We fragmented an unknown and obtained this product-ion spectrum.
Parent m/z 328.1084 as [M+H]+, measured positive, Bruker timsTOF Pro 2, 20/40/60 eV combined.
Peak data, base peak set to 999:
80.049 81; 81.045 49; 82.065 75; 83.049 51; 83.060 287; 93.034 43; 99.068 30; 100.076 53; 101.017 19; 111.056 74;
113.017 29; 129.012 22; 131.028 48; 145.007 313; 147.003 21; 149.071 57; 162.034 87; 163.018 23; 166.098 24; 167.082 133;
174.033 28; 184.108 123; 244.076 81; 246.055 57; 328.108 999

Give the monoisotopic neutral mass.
327.1001
PRECURSOR_FORMULA:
C12H18N5O4S+
Q: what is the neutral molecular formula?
C12H17N5O4S
What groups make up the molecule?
sulfonamide, imidazole
SMILES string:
Cc1noc(C2CCC(CNS(=O)(=O)c3cnc(C)[nH]3)O2)n1
